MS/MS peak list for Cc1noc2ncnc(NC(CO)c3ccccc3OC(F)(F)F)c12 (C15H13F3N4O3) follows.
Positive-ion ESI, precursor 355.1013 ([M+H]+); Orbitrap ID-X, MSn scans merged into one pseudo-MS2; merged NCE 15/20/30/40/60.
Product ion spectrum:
43.0291:4  52.0182:9  54.0338:4  65.0385:7(C5H5+)  79.0290:26  80.0130:2  81.0445:8  82.0285:15  91.0540:100(C7H7+)  107.0239:54  119.0491:21(C8H7O+)  124.0504:16  151.0614:75(C6H7N4O+)  185.0411:10(C9H7F2O2+)  194.0732:4  355.1014:36(C15H14F3N4O3+)
